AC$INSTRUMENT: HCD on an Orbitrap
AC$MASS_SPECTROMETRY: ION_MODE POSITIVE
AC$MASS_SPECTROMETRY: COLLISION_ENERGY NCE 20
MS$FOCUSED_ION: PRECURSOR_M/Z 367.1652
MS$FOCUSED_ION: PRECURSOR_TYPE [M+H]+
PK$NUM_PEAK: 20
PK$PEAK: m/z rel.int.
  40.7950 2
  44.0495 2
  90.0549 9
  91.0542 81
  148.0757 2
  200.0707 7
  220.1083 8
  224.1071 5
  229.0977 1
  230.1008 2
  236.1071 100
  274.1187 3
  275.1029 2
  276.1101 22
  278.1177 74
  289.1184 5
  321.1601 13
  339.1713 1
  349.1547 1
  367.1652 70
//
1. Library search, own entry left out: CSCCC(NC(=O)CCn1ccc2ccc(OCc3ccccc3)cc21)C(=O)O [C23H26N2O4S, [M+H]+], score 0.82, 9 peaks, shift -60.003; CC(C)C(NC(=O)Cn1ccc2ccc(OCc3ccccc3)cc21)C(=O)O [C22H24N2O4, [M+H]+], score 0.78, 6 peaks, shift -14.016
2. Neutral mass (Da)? 366.1580
3. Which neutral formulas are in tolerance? C21H22N2O4 (-0.1 ppm), C11H26ClF3N6S (-0.3 ppm), C21H28ClFS (-1.4 ppm), C14H22N8O2S (-2.0 ppm), C16H23ClN6O2 (+2.2 ppm); 42 CHNOPSFCl formulas within 5 ppm
4. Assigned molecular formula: C21H22N2O4
5. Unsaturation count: 12
6. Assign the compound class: Amino acids, peptides, and analogues
7. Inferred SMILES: CC(NC(=O)CCn1ccc2ccc(OCc3ccccc3)cc21)C(=O)O
